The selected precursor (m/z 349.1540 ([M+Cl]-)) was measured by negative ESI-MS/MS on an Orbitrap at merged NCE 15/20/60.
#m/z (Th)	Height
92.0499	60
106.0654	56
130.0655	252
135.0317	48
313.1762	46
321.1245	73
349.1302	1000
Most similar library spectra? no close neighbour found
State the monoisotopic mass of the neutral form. 314.1855
Assigned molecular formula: C16H22N6O
Main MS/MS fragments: 313.1762 C16H21N6O-, 106.0654 C7H8N-, 92.0499 C6H6N-
Structure, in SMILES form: Cc1ccccc1NC(=O)Nc1cnc(N(C)C)nc1N(C)C
